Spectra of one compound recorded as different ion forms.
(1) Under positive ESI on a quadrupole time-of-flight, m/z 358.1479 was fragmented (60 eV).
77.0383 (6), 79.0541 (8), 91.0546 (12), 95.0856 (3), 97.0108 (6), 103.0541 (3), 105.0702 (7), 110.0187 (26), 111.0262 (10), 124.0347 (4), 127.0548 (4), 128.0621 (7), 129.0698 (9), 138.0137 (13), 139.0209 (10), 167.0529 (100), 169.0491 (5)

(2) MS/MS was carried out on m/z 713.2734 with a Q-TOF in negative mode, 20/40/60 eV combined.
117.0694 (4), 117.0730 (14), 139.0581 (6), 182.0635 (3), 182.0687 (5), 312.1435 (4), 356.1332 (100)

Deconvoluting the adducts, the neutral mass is 357.1406 from 358.1479 as [M+H]+; 357.1403 from 713.2734 as [2M-H]-.
Formula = C20H23NO3S
Fragments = from the [2M-H]- precursor, 356.1332 C20H22NO3S-, 312.1435 C19H22NOS-, 182.0635 C9H12NOS-, 139.0581 C8H11S-, 117.0694 C9H9-
Smiles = O=C(O)C1CN(C(=O)c2cc(CCC)c(C)s2)CC1c1ccccc1
